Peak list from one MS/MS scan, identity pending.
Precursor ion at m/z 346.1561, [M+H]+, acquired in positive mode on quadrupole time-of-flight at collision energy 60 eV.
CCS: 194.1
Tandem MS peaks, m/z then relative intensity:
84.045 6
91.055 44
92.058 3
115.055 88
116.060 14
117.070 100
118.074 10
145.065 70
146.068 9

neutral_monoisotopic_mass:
345.1477
Best-matching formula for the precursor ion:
C21H20N3O2+
Which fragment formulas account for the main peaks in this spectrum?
145.065 C10H9O+, 117.070 C9H9+, 115.055 C9H7+, 91.055 C7H7+
What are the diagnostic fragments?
91.055 = benzyl/tropylium
Predicted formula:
C21H19N3O2
Assigned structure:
Cc1cc(=O)[nH]c(-c2cccc(NC(=O)c3ccc4c(c3)CCC4)c2)n1
Give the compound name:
N-[3-(4-methyl-6-oxo-1,6-dihydropyrimidin-2-yl)phenyl]-2,3-dihydro-1H-indene-5-carboxamide
